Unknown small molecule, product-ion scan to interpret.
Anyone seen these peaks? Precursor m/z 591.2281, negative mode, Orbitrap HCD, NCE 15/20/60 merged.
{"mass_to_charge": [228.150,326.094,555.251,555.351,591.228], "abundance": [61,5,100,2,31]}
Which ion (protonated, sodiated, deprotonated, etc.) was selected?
[M+Cl]-
Calc. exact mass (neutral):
556.2598
Precursor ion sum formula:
C31H33ClFN6O3-
Fragment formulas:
555.251 C31H32FN6O3-; 228.150 C14H18N3-
What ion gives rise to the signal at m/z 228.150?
C14H18N3-
What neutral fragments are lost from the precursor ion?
ClH (hydrogen chloride) to 555.251
What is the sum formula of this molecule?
C31H33FN6O3
Anyone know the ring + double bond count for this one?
18
Superclass/class:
Pyrazoles
Identify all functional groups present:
alcohol; urea; benzene ring; pyrazole; aryl fluoride
Elucidated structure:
Cc1ccc(-n2nc(C(C)(C)C)cc2NC(=O)NCc2cc(F)ccc2Oc2ccc3c(cnn3CCO)c2)cc1
Name:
Pexmetinib
